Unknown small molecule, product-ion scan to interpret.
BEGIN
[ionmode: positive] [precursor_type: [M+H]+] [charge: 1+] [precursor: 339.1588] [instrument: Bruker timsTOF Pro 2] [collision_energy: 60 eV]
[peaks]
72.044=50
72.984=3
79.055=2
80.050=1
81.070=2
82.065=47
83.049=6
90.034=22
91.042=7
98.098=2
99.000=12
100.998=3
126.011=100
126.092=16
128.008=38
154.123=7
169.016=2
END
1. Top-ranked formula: C16H23ClN4O2
2. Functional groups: amide; urea; pyridine; piperidine; aryl chloride
3. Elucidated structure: CN(C)C(=O)CC1CCN(C(=O)NCc2ccc(Cl)cn2)CC1
